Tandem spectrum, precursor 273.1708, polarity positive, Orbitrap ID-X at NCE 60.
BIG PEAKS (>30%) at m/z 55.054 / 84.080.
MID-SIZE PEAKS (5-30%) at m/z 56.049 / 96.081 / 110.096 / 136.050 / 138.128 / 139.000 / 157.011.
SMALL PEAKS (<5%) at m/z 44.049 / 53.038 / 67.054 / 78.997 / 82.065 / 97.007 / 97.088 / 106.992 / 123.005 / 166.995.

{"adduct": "[M+H]+", "formula": "C15H20N4O", "smiles": "n1cccc2[nH]c(=O)n(C3CCCN(CC4CC4)C3)c12"}
